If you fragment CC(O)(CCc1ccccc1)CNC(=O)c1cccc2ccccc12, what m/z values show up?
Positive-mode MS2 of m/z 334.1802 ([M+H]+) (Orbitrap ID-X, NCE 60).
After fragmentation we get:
91.054=7%
105.069=3%
117.070=9%
129.070=4%
130.077=2%
145.064=29%
145.101=6%
155.049=100%
